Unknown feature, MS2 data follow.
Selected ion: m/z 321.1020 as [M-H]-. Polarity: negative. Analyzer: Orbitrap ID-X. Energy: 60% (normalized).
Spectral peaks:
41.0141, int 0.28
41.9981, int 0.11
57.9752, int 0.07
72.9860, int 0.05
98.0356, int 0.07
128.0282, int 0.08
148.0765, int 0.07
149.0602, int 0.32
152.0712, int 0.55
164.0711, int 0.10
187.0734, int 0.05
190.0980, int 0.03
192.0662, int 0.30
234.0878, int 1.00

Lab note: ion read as [M-H]-, so M = 321.1020 + 1.0073 = 322.1093 Da.
Considering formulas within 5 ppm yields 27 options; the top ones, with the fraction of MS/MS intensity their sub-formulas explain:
C11H22ClF3N2OS -0.2 ppm, 93%
C9H19ClN8OS +0.5 ppm, 98%
C14H18N4O3S -2.1 ppm, 98%
C14H15FN4O4 +4.8 ppm, 94%
Tie-break: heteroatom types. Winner C14H18N4O3S (-2.1 ppm, RDBE 8); runner-up C9H19ClN8OS needs more element kinds.
Assign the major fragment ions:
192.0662 C10H10NO3-, loss of C4H7N3S
152.0712 C8H10NO2-, loss of C6H7N3OS
149.0602 C9H9O2-, loss of C5H8N4OS
41.9981 CNO-, loss of C13H17N3O2S; cyanate
41.0141 CHN2-, loss of C13H16N2O3S
Annotation: CCc1nnc(NC(=O)CN2C(=O)C3CCCCC3C2=O)s1, C14H18N4O3S
